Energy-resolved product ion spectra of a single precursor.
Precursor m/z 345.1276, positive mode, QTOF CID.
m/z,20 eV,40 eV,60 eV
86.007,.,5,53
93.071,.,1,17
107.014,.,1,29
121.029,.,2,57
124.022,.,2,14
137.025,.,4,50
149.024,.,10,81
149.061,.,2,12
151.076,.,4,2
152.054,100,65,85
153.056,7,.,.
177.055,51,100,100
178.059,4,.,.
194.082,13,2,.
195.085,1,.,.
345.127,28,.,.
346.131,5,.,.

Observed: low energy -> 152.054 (C8H10NS+) base peak; high energy -> 177.055 (C10H9O3+) base peak.
1. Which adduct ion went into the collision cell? [M+H]+
2. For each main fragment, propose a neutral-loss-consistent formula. 194.082 C10H12NO3+, 177.055 C10H9O3+, 152.054 C8H10NS+, 149.061 C9H9O2+, 149.024 C8H5O3+, 124.022 C6H6NS+, 121.029 C7H5O2+, 107.014 C6H3O2+
3. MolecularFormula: C18H20N2O3S
4. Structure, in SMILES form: O=C(NC1(c2nccs2)CCCC1)c1ccc2c(c1)OCCCO2
5. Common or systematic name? N-[1-(1,3-thiazol-2-yl)cyclopentyl]-3,4-dihydro-2H-1,5-benzodioxepine-7-carboxamide
